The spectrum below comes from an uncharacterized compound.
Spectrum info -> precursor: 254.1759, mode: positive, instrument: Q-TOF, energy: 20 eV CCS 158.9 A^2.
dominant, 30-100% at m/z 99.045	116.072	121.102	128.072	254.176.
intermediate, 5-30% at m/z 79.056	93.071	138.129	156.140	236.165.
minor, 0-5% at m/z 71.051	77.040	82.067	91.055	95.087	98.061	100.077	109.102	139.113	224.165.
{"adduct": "[M+H]+", "formula": "C14H23NO3", "smiles": "O=C(C1CCOC1)N1CCC12CCC(CO)CC2"}
